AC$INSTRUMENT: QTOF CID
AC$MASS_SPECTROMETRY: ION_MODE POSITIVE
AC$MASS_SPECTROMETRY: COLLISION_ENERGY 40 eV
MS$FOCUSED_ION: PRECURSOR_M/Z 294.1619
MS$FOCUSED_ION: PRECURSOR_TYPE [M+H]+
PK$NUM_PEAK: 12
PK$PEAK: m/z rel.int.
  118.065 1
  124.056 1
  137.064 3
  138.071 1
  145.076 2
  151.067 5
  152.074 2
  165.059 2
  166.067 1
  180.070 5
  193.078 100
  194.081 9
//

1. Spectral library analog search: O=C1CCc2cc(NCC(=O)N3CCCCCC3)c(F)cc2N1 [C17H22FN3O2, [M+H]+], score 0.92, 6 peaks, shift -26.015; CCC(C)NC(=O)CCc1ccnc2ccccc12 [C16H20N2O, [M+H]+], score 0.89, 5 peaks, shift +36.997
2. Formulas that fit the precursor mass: C12H21F2N3O3 (-1.6 ppm), C15H20FN3O2 (+2.3 ppm), C13H25FNO3P (-3.4 ppm), C12H24FN3O2S (-9.2 ppm); 14 CHNOPSFCl formulas within 10 ppm
3. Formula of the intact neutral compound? C15H20FN3O2
4. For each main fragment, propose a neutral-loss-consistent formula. 193.078 C10H10FN2O+, 180.070 C9H9FN2O+, 151.067 C8H8FN2+
5. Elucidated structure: CCC(C)NC(=O)CNc1cc2c(cc1F)NC(=O)CC2
